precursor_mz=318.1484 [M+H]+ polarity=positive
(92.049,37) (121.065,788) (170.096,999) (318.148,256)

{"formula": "C21H19NO2", "smiles": "COc1ccc(CC(=O)N(c2ccccc2)c2ccccc2)cc1", "name": "2-(4-methoxyphenyl)-N,N-diphenylacetamide", "instrument": "Orbitrap ID-X", "collision_energy": "NCE 30%"}
